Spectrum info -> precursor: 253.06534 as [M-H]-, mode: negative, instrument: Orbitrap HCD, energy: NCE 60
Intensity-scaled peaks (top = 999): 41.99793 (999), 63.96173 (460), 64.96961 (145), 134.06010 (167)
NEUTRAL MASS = 254.0725
PRECURSOR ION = C11H13N2O3S-
DIAGNOSTIC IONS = 41.99793 = cyanate
FORMULA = C11H14N2O3S
SMILES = Cc1ccc(S(=O)(=O)NC2CC2)cc1C(N)=O
